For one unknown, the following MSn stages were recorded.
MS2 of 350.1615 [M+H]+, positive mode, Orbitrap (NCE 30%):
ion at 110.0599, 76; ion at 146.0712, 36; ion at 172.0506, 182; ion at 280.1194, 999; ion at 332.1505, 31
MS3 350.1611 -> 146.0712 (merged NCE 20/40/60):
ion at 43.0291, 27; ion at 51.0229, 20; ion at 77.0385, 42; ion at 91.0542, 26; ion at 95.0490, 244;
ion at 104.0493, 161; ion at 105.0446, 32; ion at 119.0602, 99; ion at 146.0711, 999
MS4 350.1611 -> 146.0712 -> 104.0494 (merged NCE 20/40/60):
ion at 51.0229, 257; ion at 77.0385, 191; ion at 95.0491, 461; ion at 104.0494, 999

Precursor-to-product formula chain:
C19H20N5O2+ -(C11H12N2O2)-> C8H8N3+ -(CH2N2)-> C7H6N+
Proposed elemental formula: C19H19N5O2. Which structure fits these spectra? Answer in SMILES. CC(C)C(=O)Nc1cccc(NC(=O)c2cccc(-c3ncn[nH]3)c2)c1.
